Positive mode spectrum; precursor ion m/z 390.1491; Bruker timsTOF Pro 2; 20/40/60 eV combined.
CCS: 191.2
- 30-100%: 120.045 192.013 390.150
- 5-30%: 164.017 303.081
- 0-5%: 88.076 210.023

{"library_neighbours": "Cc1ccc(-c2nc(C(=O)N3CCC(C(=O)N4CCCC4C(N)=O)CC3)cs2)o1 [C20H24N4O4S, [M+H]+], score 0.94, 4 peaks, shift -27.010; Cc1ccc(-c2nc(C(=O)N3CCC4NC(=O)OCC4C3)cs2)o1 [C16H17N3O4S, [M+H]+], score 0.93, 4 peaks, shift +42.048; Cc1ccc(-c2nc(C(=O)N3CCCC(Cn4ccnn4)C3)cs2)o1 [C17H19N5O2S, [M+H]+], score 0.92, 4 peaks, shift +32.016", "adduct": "[M+H]+", "neutral_mass": "389.1409", "formula": "C19H23N3O4S", "groups": "amide; morpholine; pyrrolidine; furan; thiazole", "smiles": "Cc1ccc(-c2nc(C(=O)N3CC(C)C(C(=O)N4CCOCC4)C3)cs2)o1"}
